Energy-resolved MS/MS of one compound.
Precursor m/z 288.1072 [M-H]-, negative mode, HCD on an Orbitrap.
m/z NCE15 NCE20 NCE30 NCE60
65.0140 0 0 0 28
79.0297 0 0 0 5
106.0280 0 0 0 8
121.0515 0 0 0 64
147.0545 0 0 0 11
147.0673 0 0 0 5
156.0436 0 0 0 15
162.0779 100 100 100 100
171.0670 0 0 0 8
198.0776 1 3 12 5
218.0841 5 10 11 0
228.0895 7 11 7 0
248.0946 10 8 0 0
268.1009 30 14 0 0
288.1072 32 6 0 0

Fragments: 268.1009 C11H12F2N5O-; 248.0946 C11H11FN5O-; 228.0895 C11H10N5O-; 218.0841 C10H9FN5-; 162.0779 C7H8N5-; 156.0436 C8H4N4-; 147.0545 C6H5N5-
Formula: C11H14F3N5O
Smiles: Cc1nc(NC(CO)CC(F)(F)F)c2cnn(C)c2n1
